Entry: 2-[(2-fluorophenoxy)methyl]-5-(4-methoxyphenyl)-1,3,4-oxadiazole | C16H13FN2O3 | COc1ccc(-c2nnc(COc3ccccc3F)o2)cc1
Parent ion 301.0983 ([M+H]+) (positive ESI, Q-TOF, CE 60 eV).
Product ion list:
+++ [30-100%]: 77.0390 [C6H5+]; 135.0443
++ [5-30%]: 92.0261 [C6H4O+]; 105.0449; 107.0495 [C7H7O+]; 133.0397 [C7H5N2O+]; 133.0649
+ [0-5%]: 79.0548; 90.0469 [C7H6+]; 103.0547; 118.0416
CCS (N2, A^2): 169.8
